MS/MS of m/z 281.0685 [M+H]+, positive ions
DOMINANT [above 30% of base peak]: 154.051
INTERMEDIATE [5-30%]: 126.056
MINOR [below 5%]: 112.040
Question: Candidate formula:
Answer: C13H13ClN2O3
Question: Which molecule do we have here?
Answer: N-(4-chlorophenyl)-3-(2,5-dioxopyrrolidin-1-yl)propanamide
Question: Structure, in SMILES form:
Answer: O=C(CCN1C(=O)CCC1=O)Nc1ccc(Cl)cc1
Question: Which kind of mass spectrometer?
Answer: Bruker timsTOF Pro 2
Question: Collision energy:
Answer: 20 eV
Question: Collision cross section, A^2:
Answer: 165.2
